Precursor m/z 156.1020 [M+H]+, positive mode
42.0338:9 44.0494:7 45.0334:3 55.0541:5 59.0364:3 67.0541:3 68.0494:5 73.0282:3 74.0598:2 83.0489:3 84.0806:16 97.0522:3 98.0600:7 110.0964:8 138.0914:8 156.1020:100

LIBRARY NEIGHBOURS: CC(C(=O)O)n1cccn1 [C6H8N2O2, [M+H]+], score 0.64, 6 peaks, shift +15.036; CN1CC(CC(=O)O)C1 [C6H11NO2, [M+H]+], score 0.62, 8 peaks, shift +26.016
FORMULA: C8H13NO2
CLASS: Oxazinanes / Morpholines
NP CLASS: Alkaloids; Ornithine alkaloids; Tropane alkaloids
GROUPS: alcohol, tertiary amine, piperidine, morpholine, pyrrolidine, epoxide
SMILES: CN1C2CC(O)CC1C1OC12
NAME: Scopine
MAIN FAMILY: Solanaceae
INSTRUMENT: Orbitrap ID-X, MSn scans merged into one pseudo-MS2
COLLISION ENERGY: stepped or merged NCE 20/40/45/60
